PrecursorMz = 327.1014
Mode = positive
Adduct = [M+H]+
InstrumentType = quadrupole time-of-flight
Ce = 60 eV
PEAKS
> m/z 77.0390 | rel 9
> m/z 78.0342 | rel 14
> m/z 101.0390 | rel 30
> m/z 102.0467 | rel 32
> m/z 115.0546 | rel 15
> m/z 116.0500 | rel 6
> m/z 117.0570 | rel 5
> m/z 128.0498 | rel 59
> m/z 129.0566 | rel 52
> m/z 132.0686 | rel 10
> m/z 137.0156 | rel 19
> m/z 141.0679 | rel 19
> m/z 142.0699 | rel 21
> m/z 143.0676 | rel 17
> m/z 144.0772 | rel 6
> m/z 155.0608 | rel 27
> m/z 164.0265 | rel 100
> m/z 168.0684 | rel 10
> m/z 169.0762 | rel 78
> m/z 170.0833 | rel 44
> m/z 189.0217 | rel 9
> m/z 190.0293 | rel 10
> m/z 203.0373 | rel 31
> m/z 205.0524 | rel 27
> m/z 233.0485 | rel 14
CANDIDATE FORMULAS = C11H20Cl2F4N2 (+0.5 ppm), C17H15ClN4O (+2.1 ppm), C11H16F6O4 (-3.5 ppm); 75 CHNOPSFCl formulas within 10 ppm
FORMULA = C17H15ClN4O
RDBE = 12
SMILES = Cc1nn(-c2ccc(C(=O)Nc3ccccn3)cc2)c(C)c1Cl
